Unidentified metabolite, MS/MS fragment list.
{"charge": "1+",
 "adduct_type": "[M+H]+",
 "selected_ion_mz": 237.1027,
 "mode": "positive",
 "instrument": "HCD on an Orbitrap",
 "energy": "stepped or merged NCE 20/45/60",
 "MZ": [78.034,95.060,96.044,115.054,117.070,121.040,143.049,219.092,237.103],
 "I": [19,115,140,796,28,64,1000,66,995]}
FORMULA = C15H12N2O
RDBE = 11
SMILES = N1=C2C=CC=CN2C2(Cc3ccccc3C2)C1=O
